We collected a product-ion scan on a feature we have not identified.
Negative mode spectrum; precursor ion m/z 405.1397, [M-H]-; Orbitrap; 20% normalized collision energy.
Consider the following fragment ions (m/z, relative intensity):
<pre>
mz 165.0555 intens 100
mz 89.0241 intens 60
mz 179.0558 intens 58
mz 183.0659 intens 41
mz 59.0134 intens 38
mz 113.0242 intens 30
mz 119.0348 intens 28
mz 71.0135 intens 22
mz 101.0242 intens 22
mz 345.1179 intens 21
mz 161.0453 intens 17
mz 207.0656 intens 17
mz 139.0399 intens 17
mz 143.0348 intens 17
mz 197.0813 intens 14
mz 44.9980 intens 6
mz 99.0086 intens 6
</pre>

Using [M-H]-, the arithmetic 405.1397 + 1.0073 gives 406.1470 Da for M.
Exam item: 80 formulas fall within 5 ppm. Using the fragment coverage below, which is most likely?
C17H26O11 -1.3 ppm, 100%
C16H21F3N4O5 +1.4 ppm, 100%
C14H18N10O5 +2.0 ppm, 100%
C18H27FO7S +2.0 ppm, 100%
C12H23N8O6P -2.1 ppm, 96%
Result: C17H26O11 (-1.3 ppm, RDBE 5). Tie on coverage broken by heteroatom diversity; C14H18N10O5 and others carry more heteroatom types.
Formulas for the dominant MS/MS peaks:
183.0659 C9H11O4-, loss of C8H14O7
179.0558 C6H11O6-, loss of C11H14O5
165.0555 C9H9O3-, loss of C8H16O8
119.0348 C4H7O4-, loss of C13H18O7
113.0242 C5H5O3-, loss of C12H20O8; hexuronic-acid or hexose ring fragment
89.0241 C3H5O3-, loss of C14H20O8
59.0134 C2H3O2-, loss of C15H22O9; acetate or sugar cross-ring ion
Identify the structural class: Lipids and lipid-like molecules > Prenol lipids > Terpene glycosides
Identified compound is 8-O-Acetylharpagide; C17H26O11; CC(=O)OC1(C)CC(O)C2(O)C=COC(OC3OC(CO)C(O)C(O)C3O)C12
